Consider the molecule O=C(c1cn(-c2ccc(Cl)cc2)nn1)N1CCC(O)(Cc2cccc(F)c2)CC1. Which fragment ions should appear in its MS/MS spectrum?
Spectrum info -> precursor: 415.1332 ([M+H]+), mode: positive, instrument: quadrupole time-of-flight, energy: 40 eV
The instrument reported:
80.0495 ... 11
109.0452 ... 28
117.0574 ... 8
123.0606 ... 4
130.0654 ... 4
138.0105 ... 7
145.0523 ... 5
145.0888 ... 3
147.0608 ... 15
150.0110 ... 7
151.0185 ... 6
164.0268 ... 3
173.0763 ... 7
178.0057 ... 37
179.0373 ... 4
180.0215 ... 100
190.1029 ... 31
206.0121 ... 8
208.1137 ... 8
CCS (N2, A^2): 204.3
